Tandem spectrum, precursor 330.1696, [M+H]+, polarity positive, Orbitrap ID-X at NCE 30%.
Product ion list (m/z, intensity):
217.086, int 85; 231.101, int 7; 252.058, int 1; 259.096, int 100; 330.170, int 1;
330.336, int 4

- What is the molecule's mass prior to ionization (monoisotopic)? 329.1627
- Which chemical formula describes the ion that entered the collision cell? C19H24NO4+
- Major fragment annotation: 259.096 C15H15O4+, 231.101 C14H15O3+, 217.086 C13H13O3+
- Which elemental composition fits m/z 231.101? C14H15O3+
- Loss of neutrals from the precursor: C4H9N (pyrrolidine) to 259.096
- Formula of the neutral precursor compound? C19H23NO4
- double_bond_equivalents: 9
- Groups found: amide, methoxy, benzene ring, pyrrolidine
- Canonical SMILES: COc1ccc2c(C)c(CCC(=O)N3CCCC3)c(=O)oc2c1C
- Proposed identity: EiM17-00338
